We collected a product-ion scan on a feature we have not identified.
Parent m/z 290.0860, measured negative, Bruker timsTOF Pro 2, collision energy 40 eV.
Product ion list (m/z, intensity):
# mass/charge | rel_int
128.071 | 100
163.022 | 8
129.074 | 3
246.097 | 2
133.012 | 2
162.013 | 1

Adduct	[M-H]-
Neutral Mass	291.0929
Fragments	163.022 C9H7OS-, 128.071 C6H10NO2-
Formula	C15H17NO3S
Rdbe	8
Groups	carboxylic acid; amide; thioether; benzene ring; piperidine
Smiles	O=C(O)C1CCCCN1C(=O)C1CSc2ccccc21
